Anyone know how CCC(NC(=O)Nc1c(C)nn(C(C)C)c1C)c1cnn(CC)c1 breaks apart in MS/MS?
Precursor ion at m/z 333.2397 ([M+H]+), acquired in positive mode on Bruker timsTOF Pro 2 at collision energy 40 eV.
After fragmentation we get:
81.0448/5; 95.0604/5; 97.0761/2; 109.0763/22; 110.0747/4; 137.1078/60; 138.0667/100; 154.1346/3; 155.0936/4; 180.1138/18
Collision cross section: 188.4
